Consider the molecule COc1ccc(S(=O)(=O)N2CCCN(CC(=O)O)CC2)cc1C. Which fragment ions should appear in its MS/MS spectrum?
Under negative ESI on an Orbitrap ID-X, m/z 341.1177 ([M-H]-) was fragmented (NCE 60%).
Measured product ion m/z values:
strong (>30%): 64.9697 [HO2S-] 122.0367 134.0605 170.0035 [C7H6O3S-] 198.0222 [C8H8NO3S-]
medium (5-30%): 63.9619 [O2S-] 77.9649 [NO2S-] 79.9567 [O3S-] 106.0418 [C7H6O-] 107.0496 [C7H7O-] 121.0289 121.0527 [C7H7NO-] 171.0114 [C7H7O3S-] 185.0141 [C7H7NO3S-]
weak (<5%): 109.0289 [C6H5O2-] 185.0282
